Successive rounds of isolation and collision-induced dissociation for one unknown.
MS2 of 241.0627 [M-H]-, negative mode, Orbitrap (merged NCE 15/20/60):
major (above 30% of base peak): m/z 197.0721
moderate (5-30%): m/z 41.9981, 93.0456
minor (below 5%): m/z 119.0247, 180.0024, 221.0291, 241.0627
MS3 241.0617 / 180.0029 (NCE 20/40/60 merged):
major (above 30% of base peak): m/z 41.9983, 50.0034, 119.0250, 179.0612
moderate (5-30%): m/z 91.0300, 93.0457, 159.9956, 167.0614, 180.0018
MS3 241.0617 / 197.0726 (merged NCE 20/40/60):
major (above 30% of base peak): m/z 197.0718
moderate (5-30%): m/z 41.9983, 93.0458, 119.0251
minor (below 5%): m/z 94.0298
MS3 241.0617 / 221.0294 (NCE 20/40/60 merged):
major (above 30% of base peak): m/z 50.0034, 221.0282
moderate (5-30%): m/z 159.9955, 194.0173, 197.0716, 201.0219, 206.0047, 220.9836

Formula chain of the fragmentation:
C13H9N2O3-, minus CO2 gives C12H9N2O-
Formula: C13H10N2O3. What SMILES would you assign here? O=C(O)c1ccccc1C(=O)Nc1ccccn1.
